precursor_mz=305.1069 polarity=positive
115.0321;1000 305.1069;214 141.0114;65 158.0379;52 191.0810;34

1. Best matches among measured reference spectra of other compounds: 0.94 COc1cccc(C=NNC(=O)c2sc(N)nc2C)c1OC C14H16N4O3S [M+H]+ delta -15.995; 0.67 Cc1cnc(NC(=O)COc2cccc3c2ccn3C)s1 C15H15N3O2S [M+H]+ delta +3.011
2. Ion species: [M+H]+
3. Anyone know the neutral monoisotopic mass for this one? 304.0994
4. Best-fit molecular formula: C14H16N4O2S
5. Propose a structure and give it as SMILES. CCOc1ccccc1C=NNC(=O)c1sc(N)nc1C
6. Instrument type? Orbitrap ID-X
7. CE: NCE 30
